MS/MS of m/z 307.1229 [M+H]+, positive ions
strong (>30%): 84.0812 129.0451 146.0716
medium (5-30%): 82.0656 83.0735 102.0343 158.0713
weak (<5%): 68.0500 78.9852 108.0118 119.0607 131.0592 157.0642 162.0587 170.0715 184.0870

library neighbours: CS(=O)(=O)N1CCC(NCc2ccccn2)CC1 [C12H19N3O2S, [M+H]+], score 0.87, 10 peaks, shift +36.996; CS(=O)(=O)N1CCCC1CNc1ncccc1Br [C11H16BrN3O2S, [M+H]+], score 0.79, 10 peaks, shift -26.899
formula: C14H18N4O2S
smiles: CS(=O)(=O)N1CCCC(Nc2ncnc3ccccc23)C1
name: N-(1-methanesulfonylpiperidin-3-yl)quinazolin-4-amine
instrument: Bruker timsTOF Pro 2
collision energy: 60 eV
ccs: 167.8
